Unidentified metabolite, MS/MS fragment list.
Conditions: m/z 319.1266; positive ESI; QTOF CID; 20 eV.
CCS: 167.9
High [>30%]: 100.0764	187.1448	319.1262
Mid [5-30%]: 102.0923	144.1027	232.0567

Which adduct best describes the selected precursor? [M+H]+. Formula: C12H22N4O2S2. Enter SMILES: CN(Cc1nnc(SC)s1)CC(O)CN1CCOCC1.
